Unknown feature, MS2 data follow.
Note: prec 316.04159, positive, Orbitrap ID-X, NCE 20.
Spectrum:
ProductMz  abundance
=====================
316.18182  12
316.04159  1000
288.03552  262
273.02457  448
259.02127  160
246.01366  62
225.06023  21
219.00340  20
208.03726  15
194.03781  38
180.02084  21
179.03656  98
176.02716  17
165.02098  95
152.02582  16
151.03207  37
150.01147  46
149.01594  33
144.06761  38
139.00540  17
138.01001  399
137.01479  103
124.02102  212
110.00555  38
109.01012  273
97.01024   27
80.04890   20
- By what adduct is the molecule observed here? [M+H]+
- Deduce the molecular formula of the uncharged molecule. C14H10ClN5S
- Report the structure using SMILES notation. Clc1ccc(C2C=C(c3cccs3)Nc3nnnn32)cc1
- What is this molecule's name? 7-(4-chlorophenyl)-5-(2-thienyl)-4,7-dihydrotetraazolo[1,5-a]pyrimidine
